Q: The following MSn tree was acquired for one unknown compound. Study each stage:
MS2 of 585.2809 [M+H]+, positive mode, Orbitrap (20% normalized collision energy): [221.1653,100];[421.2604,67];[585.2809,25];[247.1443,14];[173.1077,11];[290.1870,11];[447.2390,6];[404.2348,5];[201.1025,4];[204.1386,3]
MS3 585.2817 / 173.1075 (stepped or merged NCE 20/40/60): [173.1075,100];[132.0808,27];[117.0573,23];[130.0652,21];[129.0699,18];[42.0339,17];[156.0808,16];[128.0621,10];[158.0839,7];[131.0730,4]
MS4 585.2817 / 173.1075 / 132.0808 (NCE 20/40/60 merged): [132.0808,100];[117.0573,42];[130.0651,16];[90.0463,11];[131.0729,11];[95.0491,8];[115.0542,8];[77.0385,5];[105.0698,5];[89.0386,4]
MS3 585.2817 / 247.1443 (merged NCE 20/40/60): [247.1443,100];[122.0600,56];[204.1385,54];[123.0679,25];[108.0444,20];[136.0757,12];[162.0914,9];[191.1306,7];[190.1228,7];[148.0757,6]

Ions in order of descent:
C32H37N6O5+, minus C21H24N4O5 gives C11H13N2+, minus C2H3N gives C9H10N+
C32H37N6O5+, minus C18H18N4O3 gives C14H19N2O2+
1. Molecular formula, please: C32H36N6O5
2. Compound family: Organic acids and derivatives > Carboxylic acids and derivatives > Amino acids, peptides, and analogues
3. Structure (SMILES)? COc1ccc(C2(CNC(=O)C(C)(Cc3c[nH]c4ccccc34)NC(=O)Nc3ccc([N+](=O)[O-])cc3)CCCCC2)nc1
